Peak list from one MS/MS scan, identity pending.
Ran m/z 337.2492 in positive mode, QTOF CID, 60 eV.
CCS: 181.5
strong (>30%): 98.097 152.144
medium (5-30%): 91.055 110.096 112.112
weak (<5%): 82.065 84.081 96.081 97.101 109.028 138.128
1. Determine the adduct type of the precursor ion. [M+H]+
2. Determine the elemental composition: C19H32N2O3
3. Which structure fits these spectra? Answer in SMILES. O=C(O)C1(C(=O)NCC2CCN(CC3CC3)CC2)CCCCCC1
